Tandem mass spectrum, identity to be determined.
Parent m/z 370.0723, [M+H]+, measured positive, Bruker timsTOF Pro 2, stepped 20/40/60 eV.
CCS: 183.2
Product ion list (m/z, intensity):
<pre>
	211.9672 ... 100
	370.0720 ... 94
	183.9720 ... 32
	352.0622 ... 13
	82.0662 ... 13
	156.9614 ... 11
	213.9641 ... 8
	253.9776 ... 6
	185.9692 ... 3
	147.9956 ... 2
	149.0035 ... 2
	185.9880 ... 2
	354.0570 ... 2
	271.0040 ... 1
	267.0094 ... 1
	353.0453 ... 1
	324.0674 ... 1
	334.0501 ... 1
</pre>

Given [M+H]+, one obtains M = 370.0723 - 1.0073 = 369.0650 Da.
Considering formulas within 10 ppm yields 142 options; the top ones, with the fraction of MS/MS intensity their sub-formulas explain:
C10H14F2N5O6P +0.1 ppm, 96%
C8H16F4N5O3PS +0.7 ppm, 94%
C16H17Cl2N3O3 +0.9 ppm, 93%
C15H17ClN3O4P +1.4 ppm, 94%
C11H16FN3O8S +2.2 ppm, 95%
Fragment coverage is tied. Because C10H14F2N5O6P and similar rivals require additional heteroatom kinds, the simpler C16H17Cl2N3O3 is chosen (+0.9 ppm; RDBE 9).
Peak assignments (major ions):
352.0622 C16H16Cl2N3O2+, loss of water (H2O)
253.9776 C11H6Cl2NO2+, loss of C5H12N2O
211.9672 C9H4Cl2NO+, loss of C7H14N2O2
183.9720 C8H4Cl2N+, loss of C8H14N2O3
82.0662 C5H8N+, loss of C11H10Cl2N2O3
Annotated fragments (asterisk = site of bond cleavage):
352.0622 *C1CNCC1CNC(=O)c1c(-c2c(Cl)cccc2Cl)noc1C
253.9776 *C(=O)c1c(-c2c(Cl)cccc2Cl)noc1C
211.9672 *c1onc(-c2c(Cl)cccc2Cl)c1*
82.0662 *CC1CNCC1*
Structure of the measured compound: 3-(2,6-dichlorophenyl)-N-[(4-hydroxypyrrolidin-3-yl)methyl]-5-methyl-1,2-oxazole-4-carboxamide, C16H17Cl2N3O3, Cc1onc(-c2c(Cl)cccc2Cl)c1C(=O)NCC1CNCC1O.
